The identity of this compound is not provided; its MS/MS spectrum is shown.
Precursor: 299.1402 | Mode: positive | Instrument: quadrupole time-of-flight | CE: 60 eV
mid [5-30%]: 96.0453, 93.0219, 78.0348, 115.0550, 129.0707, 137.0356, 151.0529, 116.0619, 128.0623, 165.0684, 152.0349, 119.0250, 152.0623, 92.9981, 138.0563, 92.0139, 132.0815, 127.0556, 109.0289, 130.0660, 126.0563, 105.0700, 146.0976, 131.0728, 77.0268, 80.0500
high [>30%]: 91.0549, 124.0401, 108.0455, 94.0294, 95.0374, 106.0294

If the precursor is [M+H]+, then M = 299.1402 - 1.0073 = 298.1329 Da.
Neutral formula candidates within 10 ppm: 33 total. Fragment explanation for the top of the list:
C14H19FN2O4 +0.1 ppm, 97%
C17H18N2O3 +4.0 ppm, 100%
C14H22N2O3S -7.3 ppm, 99%
C11H19N6O2P +7.4 ppm, 100%
C10H15FN8O2 +9.1 ppm, 100%
Candidate C17H18N2O3 preferred (+4.0 ppm, RDBE 10); candidates such as C11H19N6O2P achieve the same coverage only with more heteroatom kinds.
What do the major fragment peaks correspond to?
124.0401 C6H6NO2+, loss of C11H13NO
108.0455 C6H6NO+, loss of C11H13NO2
95.0374 C5H5NO+, loss of C12H14NO2
94.0294 C5H4NO+, loss of C12H15NO2
91.0549 C7H7+, loss of C10H12N2O3; benzyl/tropylium
Substructure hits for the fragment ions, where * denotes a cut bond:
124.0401 *c1c[nH]c(=O)cc1OC
94.0294 *c1c[nH]c(=O)cc1*
91.0549 *C(*)c1ccccc1
The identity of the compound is COc1cc(=O)[nH]cc1C(=O)NC1(C)CC1c1ccccc1, formula C17H18N2O3.
